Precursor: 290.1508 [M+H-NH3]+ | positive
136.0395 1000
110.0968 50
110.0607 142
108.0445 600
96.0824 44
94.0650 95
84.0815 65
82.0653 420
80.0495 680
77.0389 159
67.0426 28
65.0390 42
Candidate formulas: C15H22N4O3 (+2.9 ppm), C14H27ClN2O3 (-3.1 ppm), C10H23ClN8O (+5.7 ppm); 16 CHNOPSFCl formulas within 10 ppm
Which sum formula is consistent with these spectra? C15H22N4O3
Predicted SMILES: CC(NC(=O)NCC1CCCO1)c1ccc(NC(N)=O)cc1
Which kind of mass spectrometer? Bruker timsTOF Pro 2
Energy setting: 60 eV
Collision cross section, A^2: 169.0
